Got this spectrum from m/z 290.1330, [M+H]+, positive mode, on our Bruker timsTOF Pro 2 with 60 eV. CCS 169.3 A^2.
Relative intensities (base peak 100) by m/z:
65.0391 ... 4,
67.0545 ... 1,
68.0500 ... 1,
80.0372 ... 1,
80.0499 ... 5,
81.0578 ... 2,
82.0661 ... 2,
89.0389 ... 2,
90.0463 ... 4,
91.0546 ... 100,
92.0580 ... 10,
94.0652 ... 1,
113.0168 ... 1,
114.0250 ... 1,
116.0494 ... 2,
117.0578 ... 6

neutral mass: 289.1249
fragments: 91.0546 C7H7+, 90.0463 C7H6+, 80.0499 C5H6N+, 65.0391 C5H5+
formula: C15H19N3OS
groups: alcohol, benzene ring
smiles: c1ccccc1Cc1nnc(N(C)CC(O)C2CC2)s1
